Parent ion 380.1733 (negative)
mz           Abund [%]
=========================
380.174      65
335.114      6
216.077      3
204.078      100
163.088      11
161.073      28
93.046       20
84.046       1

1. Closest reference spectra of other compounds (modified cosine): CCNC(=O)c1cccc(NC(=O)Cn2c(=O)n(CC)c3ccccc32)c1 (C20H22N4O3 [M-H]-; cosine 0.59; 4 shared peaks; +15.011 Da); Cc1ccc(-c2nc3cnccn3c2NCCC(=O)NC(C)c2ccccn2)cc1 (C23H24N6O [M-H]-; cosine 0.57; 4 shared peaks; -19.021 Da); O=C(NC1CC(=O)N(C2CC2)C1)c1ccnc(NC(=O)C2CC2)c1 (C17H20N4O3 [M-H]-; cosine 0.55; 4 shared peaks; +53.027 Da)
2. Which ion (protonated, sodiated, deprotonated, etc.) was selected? [M-H]-
3. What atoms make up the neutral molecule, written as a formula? C20H23N5O3
4. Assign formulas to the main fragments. 204.078 C10H10N3O2-; 161.073 C9H9N2O-; 93.046 C5H5N2-
5. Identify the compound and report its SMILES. CN(C)C(=O)Nc1ccc(CNC(=O)c2ccnc(NC(=O)C3CC3)c2)cc1
6. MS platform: Bruker timsTOF Pro 2
7. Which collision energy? stepped 20/40/60 eV
8. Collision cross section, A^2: 205.1
